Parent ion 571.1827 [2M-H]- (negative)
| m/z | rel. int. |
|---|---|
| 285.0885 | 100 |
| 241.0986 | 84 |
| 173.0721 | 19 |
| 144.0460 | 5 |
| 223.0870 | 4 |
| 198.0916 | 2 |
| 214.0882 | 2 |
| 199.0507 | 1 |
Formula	C15H14N2O4
Groups	carboxylic acid, amide, benzene ring, pyridine
Smiles	C(=O)(NCc1cc(=O)[nH]c2ccccc12)C1(C(=O)O)CC1
Instrument	Bruker timsTOF Pro 2
Collision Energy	stepped 20/40/60 eV
Ccs	219.5
